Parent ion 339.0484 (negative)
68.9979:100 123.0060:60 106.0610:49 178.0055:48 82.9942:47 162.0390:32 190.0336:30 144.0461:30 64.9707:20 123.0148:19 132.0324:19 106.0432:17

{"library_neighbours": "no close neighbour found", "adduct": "[M-H]-", "candidate_formulas": "C14H16N2O4S2 (+1.6 ppm), C22H9FO3 (+6.2 ppm), C13H19F2O2PS2 (+7.2 ppm), C8H16ClF3N4O3S (-7.9 ppm), C11H12N6O5S (-9.7 ppm); 120 CHNOPSFCl formulas within 10 ppm", "formula": "C14H16N2O4S2", "groups": "amide, sulfonamide, furan, thiophene", "smiles": "O=S(=O)(NC)c1cc(C(=O)N(Cc2ccsc2)C2CC2)co1", "instrument": "Bruker timsTOF Pro 2", "collision_energy": "60 eV", "ccs": "184.4"}
